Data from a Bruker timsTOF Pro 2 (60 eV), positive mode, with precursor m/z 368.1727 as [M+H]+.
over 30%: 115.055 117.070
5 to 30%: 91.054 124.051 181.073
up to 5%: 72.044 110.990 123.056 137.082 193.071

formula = C19H21N5O3
smiles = Cn1c(=O)c2c(ncn2CCC(=O)NC2CCc3ccccc32)n(C)c1=O
